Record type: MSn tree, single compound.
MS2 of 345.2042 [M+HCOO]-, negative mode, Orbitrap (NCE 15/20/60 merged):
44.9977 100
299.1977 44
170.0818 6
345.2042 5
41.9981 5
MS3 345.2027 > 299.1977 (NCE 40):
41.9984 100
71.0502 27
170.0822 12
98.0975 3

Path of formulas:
C16H29N2O6- -(CH2O2)-> C15H27N2O4-
{"formula": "C15H28N2O4", "smiles": "CC(C)C1CN(C(=O)NCCC2(O)CCOCC2)CCO1"}
